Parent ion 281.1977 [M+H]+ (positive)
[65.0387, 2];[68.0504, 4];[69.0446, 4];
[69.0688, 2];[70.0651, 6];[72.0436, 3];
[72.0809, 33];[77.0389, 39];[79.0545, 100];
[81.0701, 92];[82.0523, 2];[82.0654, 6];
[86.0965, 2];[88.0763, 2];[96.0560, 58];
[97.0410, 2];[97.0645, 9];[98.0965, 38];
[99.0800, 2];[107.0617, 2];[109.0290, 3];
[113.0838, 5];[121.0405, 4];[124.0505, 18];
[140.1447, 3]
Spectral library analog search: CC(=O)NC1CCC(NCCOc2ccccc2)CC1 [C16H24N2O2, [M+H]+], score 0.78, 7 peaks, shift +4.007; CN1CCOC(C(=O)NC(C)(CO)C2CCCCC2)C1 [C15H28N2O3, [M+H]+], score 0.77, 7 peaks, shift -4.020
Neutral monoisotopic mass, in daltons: 280.1899
Chemical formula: C14H24N4O2
What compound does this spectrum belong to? 3-(1-methyl-1H-pyrazol-4-yl)-1-[(oxan-2-yl)methyl]-1-propylurea
Inferred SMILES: CCCN(CC1CCCCO1)C(=O)Nc1cnn(C)c1
MS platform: Bruker timsTOF Pro 2
Which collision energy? 60 eV
Collision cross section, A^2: 170.1
